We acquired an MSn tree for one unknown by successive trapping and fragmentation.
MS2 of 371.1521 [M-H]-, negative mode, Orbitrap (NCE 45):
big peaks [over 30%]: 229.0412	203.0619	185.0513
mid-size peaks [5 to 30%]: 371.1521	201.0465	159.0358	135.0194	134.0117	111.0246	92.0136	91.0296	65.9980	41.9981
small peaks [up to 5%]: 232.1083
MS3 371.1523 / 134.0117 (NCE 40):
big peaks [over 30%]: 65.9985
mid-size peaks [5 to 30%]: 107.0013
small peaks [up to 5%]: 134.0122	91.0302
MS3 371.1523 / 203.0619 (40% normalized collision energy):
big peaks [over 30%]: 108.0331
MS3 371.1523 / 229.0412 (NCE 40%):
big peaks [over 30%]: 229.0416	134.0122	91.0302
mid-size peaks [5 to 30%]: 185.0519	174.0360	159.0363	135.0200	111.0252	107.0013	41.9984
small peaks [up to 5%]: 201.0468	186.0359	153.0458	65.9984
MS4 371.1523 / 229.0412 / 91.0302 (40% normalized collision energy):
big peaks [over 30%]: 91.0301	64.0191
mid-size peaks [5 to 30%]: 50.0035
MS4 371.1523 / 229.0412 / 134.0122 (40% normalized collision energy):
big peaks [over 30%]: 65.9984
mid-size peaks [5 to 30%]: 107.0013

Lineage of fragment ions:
C19H20FN4O3-, minus C13H18FN2O gives C6H2N2O2-
1. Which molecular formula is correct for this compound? C19H21FN4O3
2. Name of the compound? N-[6-(4-fluorophenoxy)pyridin-3-yl]-octahydropyrazino[2,1-c][1,4]oxazine-8-carboxamide
3. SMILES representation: O=C(Nc1ccc(Oc2ccc(F)cc2)nc1)N1CCN2CCOCC2C1
